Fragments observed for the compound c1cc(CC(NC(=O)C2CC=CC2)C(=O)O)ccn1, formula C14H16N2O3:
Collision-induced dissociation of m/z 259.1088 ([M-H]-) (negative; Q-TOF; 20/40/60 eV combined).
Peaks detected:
259.1089 44
165.0670 8
148.0403 100
110.0606 14
104.0498 44
92.0497 36
78.0339 16
CCS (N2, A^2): 161.7
